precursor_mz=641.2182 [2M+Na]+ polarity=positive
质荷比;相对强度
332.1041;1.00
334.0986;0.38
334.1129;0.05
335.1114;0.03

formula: C16H20ClNO3
instrument: Bruker timsTOF Pro 2
collision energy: 40 eV
ccs: 256.8
